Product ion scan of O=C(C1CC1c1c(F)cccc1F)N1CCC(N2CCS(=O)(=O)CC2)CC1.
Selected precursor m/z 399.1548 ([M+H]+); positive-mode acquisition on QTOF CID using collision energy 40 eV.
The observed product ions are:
intense: m/z 181.0466 [C10H7F2O+],153.0515 [C9H7F2+]
moderate: m/z 264.1202 [C15H16F2NO+],133.0453 [C9H6F+],127.0360 [C7H5F2+],84.0815 [C5H10N+]
faint: m/z 219.1165 [C9H19N2O2S+]
